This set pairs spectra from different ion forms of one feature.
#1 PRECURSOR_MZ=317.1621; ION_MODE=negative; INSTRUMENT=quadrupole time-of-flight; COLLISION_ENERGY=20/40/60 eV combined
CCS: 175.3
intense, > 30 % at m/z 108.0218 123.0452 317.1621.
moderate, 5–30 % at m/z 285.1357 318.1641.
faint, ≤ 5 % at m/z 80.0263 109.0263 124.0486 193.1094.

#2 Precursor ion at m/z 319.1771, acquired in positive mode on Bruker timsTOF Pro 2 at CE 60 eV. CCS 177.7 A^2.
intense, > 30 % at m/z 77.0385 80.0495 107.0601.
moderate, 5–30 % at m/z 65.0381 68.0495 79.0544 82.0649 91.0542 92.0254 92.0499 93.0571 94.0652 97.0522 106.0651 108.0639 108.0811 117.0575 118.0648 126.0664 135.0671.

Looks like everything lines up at 318.1694 from 317.1621 as [M-H]-; 318.1698 from 319.1771 as [M+H]+ neutral.
Formula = C16H22N4O3
Fragments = from the [M+H]+ precursor, 107.0601 C6H7N2+; 93.0571 C6H7N+; 91.0542 C7H7+; 80.0495 C5H6N+; 77.0385 C6H5+
Smiles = COc1cccc(OCCN2CC(OC)C(c3c[nH]nn3)C2)c1
